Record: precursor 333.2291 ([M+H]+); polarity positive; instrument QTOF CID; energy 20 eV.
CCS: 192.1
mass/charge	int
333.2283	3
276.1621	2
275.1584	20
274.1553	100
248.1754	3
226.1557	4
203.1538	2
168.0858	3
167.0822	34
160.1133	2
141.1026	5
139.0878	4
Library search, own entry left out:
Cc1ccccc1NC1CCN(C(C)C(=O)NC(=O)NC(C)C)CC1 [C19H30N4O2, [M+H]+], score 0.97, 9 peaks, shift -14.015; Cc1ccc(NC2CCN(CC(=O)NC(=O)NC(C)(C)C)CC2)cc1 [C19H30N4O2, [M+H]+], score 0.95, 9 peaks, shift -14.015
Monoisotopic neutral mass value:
332.2212
Candidate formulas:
C11H28N10S (-0.3 ppm), C18H28N4O2 (+1.8 ppm), C13H29ClN8 (+4.4 ppm), C17H32O6 (+5.8 ppm), C15H32N4O2S (-8.3 ppm); 16 CHNOPSFCl formulas within 10 ppm
So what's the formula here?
C18H28N4O2
What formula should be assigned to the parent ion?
C18H29N4O2+
Mass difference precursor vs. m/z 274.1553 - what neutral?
C3H9N
Calc. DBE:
7
Elucidated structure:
CCCNC(=O)NC(=O)CN1CCC(Nc2ccc(C)cc2)CC1
What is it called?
1-(2-{4-[(4-methylphenyl)amino]piperidin-1-yl}acetyl)-3-propylurea
